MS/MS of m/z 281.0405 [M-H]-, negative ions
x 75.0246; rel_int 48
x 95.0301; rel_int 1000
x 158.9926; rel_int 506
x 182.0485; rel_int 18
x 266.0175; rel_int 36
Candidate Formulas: C12H11FN2O3S (+1.2 ppm), C11H13ClF2O4 (+2.6 ppm), C12H14N2O2S2 (-6.7 ppm); 54 CHNOPSFCl formulas within 10 ppm
Formula: C12H11FN2O3S
Fragments: 158.9926 C6H4FO2S-; 95.0301 C6H4F-; 75.0246 C6H3-
Smiles: c1(F)ccccc1S(=O)(=O)Nc1ccc(OC)nc1
Instrument: Bruker timsTOF Pro 2
Collision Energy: 40 eV
Ccs: 158.9
